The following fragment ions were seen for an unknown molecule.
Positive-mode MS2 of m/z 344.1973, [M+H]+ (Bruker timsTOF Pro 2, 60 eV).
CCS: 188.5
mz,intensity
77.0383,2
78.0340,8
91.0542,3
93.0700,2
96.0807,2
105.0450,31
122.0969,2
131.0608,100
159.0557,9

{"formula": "C19H25N3O3", "smiles": "C1C(O)C2(CCN(C(=O)Cc3cn4ccccc4n3)CC2)C1OCC", "name": "1-{1-ethoxy-3-hydroxy-7-azaspiro[3.5]nonan-7-yl}-2-{imidazo[1,2-a]pyridin-2-yl}ethan-1-one"}
